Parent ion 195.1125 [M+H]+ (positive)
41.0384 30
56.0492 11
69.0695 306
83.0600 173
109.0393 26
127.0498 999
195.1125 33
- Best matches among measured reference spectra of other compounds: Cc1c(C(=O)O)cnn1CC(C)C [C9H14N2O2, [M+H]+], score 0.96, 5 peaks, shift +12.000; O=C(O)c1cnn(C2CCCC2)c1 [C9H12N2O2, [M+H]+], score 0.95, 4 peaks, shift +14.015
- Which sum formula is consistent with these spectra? C10H14N2O2
- Major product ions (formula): 127.0498 C5H7N2O2+, 83.0600 C4H7N2+, 69.0695 C5H9+, 41.0384 C3H5+
- Structural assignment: Cc1c(C(=O)O)cnn1C1CCCC1
- What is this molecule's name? 1-cyclopentyl-5-methyl-1H-pyrazole-4-carboxylic acid
- Which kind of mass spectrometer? Orbitrap ID-X
- CE: 30% (normalized)
